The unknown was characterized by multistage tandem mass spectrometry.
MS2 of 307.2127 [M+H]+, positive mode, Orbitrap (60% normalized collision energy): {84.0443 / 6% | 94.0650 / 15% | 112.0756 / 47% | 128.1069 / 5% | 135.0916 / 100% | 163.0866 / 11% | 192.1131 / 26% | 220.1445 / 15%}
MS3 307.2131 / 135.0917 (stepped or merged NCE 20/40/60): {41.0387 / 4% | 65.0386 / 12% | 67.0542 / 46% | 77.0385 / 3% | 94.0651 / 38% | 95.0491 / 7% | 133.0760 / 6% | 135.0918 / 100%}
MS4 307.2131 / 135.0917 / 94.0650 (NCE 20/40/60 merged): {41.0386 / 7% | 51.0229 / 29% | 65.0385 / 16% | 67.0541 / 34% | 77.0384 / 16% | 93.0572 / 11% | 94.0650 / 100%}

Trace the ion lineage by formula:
C16H27N4O2+, minus C8H16N2O2 gives C8H11N2+, minus C2H3N gives C6H8N+
formula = C16H26N4O2
smiles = Cc1nc2c([nH]1)CC(C(=O)NCCCN1CCOCC1)CC2
